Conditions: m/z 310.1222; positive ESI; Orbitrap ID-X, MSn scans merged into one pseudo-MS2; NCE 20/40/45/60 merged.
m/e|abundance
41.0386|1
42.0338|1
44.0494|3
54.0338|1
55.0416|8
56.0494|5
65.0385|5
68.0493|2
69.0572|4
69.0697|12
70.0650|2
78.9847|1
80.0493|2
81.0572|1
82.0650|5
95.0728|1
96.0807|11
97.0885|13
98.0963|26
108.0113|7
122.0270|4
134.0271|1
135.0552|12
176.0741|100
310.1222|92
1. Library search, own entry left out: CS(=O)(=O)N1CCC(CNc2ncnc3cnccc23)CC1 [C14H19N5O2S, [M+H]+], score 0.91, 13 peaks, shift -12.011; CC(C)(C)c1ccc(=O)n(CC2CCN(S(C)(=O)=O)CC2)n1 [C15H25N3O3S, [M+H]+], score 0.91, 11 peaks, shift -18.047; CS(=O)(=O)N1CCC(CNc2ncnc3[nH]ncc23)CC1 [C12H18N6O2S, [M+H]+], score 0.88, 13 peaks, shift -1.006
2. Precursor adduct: [M+H]+
3. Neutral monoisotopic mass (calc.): 309.1147
4. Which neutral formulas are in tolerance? C14H19N3O3S (+0.7 ppm), C14H16F5NO (-0.9 ppm), C8H20N7O2PS (+4.0 ppm), C9H19F4N3O2S (+4.9 ppm); 19 CHNOPSFCl formulas within 5 ppm
5. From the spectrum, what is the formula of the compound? C14H19N3O3S
6. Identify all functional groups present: sulfonamide; benzene ring; piperidine
7. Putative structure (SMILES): CS(=O)(=O)N1CCC(CNc2nc3ccccc3o2)CC1
